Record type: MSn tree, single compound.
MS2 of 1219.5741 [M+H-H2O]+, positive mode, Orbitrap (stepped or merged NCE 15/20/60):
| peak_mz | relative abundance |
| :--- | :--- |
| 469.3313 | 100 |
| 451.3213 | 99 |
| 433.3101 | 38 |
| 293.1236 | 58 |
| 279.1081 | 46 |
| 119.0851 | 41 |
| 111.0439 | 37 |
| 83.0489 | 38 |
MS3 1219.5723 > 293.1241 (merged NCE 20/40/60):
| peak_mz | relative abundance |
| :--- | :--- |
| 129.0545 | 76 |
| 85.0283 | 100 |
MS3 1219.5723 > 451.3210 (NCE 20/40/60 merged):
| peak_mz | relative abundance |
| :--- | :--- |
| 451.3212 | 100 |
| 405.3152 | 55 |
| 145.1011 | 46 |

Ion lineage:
C58H91O27+ -(C46H70O19)-> C12H21O8+
Q: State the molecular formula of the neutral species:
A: C58H92O28
Q: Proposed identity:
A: Butyroside C
Q: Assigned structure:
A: C12(C)CC(O)C(OC3OC(C(=O)O)C(O)C(O)C3O)C(C)(CO)C1C(O)CC1(C)C2CC=C2C3CC(C)(C)CCC3(C(=O)OC3OCC(O)C(O)C3OC3OC(C)C(OC4OCC(O)C(OC5OC(C)C(O)C(O)C5O)C4O)C(O)C3O)CCC21C
